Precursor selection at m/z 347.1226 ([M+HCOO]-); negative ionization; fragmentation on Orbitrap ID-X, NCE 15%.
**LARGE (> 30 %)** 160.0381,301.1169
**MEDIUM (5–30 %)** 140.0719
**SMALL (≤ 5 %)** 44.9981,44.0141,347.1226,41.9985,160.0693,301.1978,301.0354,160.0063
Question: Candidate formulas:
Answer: C14H17F3N2O2 (+0.6 ppm), C12H22N4OS2 (+3.0 ppm), C9H18ClF3N6 (+3.4 ppm); 21 CHNOPSFCl formulas within 5 ppm
Question: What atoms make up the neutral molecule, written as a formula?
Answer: C14H17F3N2O2
Question: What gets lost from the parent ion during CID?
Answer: CH2O2 (formic acid from the adduct) to 301.1169
Question: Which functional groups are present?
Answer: alcohol; urea; benzene ring; trifluoromethyl
Question: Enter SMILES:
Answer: O=C(NCCC(O)C1CC1)Nc1cccc(C(F)(F)F)c1
